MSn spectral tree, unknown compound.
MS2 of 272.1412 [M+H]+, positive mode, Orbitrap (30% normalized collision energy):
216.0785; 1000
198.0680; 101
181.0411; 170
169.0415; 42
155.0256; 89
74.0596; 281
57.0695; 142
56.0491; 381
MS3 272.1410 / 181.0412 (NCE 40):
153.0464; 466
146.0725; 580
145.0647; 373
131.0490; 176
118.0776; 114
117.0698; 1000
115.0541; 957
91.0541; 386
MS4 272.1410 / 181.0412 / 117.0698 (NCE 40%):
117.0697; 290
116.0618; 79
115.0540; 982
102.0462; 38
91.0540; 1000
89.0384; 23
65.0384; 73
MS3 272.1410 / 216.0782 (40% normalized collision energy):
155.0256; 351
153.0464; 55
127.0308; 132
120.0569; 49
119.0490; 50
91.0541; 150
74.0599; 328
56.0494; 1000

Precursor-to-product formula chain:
C14H23ClNO2+, minus C4H13NO gives C10H10ClO+, minus CHClO gives C9H9+
C14H23ClNO2+, minus C4H8 gives C10H15ClNO2+
1. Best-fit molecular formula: C14H22ClNO2
2. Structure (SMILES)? C(C)(C)(C)NCC(O)COc1cc(C)ccc1Cl
3. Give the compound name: Bupranolol
